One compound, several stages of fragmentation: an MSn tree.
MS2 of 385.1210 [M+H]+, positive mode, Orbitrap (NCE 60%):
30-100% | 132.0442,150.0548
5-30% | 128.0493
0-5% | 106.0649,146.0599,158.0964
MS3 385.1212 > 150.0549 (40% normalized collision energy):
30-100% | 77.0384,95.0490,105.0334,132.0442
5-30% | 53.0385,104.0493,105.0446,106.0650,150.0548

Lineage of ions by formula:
C20H21N2O4S+ -(C12H13NO2S)-> C8H8NO2+
Chemical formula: C20H20N2O4S. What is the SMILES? CCCCN(c1ccccc1C(=O)O)S(=O)(=O)c1cccc2cccnc12.
